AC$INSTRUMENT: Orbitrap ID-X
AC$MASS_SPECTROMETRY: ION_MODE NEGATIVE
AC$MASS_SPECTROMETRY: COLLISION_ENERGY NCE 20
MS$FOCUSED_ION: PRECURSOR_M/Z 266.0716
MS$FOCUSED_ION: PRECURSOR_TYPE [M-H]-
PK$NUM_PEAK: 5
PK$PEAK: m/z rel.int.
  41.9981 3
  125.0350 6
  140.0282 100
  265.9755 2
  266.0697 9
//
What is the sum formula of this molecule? C10H13N5O2S. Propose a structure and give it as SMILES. O=C(Nc1nc(C2CC2)ns1)NC1CCNC1=O.
